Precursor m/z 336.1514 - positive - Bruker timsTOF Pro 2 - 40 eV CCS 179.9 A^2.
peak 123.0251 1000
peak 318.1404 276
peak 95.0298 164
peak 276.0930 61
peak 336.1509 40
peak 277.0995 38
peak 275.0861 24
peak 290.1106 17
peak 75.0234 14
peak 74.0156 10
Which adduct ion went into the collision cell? [M+H]+. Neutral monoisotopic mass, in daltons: 335.1434. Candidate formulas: C20H18FN3O (+2.2 ppm), C23H17N3 (+5.6 ppm), C12H25F3NO4P (-9.6 ppm); 45 CHNOPSFCl formulas within 10 ppm. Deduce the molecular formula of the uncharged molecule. C20H18FN3O. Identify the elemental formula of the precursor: C20H19FN3O+. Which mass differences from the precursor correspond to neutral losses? H2O (water) to 318.1404. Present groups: amide, benzene ring, imidazole, aryl fluoride. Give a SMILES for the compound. c1(NC(=O)c2ccc(F)cc2)ccccc1-c1ncc2n1CCCC2.
